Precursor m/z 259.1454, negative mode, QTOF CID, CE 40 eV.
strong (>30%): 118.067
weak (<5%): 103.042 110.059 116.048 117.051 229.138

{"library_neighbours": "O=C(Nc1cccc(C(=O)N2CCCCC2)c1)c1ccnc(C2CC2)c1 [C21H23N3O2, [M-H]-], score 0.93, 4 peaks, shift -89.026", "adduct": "[M-H]-", "neutral_mass": "260.1525", "candidate_formulas": "C15H20N2O2 (+0.8 ppm), C10H21ClN6 (+4.1 ppm), C8H17FN8O (+6.7 ppm); 8 CHNOPSFCl formulas within 10 ppm", "formula": "C15H20N2O2", "rdbe": "7", "smiles": "CCC1(CNC(=O)c2ccnc(C3CC3)c2)COC1", "name": "2-cyclopropyl-N-[(3-ethyloxetan-3-yl)methyl]pyridine-4-carboxamide"}
